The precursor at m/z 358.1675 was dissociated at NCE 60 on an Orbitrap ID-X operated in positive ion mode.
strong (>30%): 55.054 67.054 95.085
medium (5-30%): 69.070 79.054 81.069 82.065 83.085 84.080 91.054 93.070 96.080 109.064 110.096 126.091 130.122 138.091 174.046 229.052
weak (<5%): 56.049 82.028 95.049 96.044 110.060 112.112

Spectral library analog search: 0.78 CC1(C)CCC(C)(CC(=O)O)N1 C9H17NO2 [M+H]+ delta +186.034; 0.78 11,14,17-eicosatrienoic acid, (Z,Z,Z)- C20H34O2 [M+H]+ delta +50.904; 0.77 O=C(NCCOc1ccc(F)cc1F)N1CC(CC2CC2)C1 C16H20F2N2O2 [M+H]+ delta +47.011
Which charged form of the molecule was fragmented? [M+H]+
What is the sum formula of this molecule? C18H20FN5O2
Key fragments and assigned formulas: 95.085 C7H11+, 67.054 C5H7+, 55.054 C4H7+
Diagnostic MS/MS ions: 84.080 = tetrahydropyridinium (piperidine type)
What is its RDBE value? 11
Which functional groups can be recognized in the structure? alcohol, nitrile, urea, benzene ring, piperidine, pyrazole, aryl fluoride
Deduced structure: C(=O)(Nc1ccn(-c2cccc(F)c2C#N)n1)N1CCC(CCO)CC1
